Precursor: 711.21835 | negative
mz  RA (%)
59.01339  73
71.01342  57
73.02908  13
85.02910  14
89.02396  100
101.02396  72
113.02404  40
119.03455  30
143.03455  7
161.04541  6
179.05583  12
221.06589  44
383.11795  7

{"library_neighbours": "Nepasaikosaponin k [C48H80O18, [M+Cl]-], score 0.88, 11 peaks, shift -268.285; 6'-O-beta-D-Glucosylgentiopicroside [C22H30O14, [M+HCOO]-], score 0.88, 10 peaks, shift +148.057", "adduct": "[M+HCOO]-", "neutral_mass": "666.2219", "formula": "C24H42O21", "fragments": "221.06589 C8H13O7-; 101.02396 C4H5O3-; 89.02396 C3H5O3-; 71.01342 C3H3O2-; 59.01339 C2H3O2-", "diagnostic_ions": "113.02404 = hexuronic-acid or hexose ring fragment, 59.01339 = acetate or sugar cross-ring ion", "np_class": "Carbohydrates / Saccharides", "smiles": "OCC1OC(OCC2OC(OCC3OC(OCC4OC(O)C(O)C(O)C4O)C(O)C(O)C3O)C(O)C(O)C2O)C(O)C(O)C1O", "name": "Isomaltotetraose", "reported_from": "Lentinula edodes", "instrument": "Orbitrap ID-X", "collision_energy": "NCE 60%"}
